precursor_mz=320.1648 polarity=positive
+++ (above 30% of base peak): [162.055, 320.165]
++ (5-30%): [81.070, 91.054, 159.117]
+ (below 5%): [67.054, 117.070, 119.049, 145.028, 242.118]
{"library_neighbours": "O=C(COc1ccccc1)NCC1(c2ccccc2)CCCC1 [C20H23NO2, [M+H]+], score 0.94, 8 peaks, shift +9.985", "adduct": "[M+H]+", "candidate_formulas": "C21H21NO2 (+0.9 ppm), C16H24F3NS (-2.0 ppm), C15H27Cl2N3 (-2.1 ppm), C18H22FNO3 (-2.7 ppm); 15 CHNOPSFCl formulas within 5 ppm", "formula": "C21H21NO2", "groups": "amide, benzene ring, furan", "smiles": "c1cccc(C2(CNC(=O)c3cc4ccccc4o3)CCCC2)c1", "instrument": "Orbitrap ID-X", "collision_energy": "NCE 20%"}
